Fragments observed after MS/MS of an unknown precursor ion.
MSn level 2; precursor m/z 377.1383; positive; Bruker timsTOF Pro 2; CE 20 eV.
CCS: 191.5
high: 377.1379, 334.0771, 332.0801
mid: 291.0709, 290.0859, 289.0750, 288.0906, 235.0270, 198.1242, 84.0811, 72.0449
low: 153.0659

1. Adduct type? [M+H]+
2. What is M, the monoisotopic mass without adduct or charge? 376.1302
3. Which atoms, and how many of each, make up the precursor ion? C18H22ClN4O3+
4. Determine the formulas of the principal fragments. 332.0801 C16H15ClN3O3+, 289.0750 C15H14ClN2O2+, 288.0906 C15H15ClN3O+, 235.0270 C11H8ClN2O2+, 198.1242 C9H16N3O2+, 153.0659 C7H9N2O2+, 84.0811 C5H10N+, 72.0449 C3H6NO+
5. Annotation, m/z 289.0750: C15H14ClN2O2+
6. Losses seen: C2H7N (dimethylamine or ethylamine) to 332.0801
7. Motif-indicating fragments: 84.0811 = tetrahydropyridinium (piperidine type)
8. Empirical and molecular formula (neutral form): C18H21ClN4O3
9. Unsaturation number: 10
10. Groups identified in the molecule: amide, urea, benzene ring, piperidine, aryl chloride
11. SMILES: c1ccc(-c2cc(C(=O)N3CCC(NC(=O)N(C)C)CC3)no2)cc1Cl
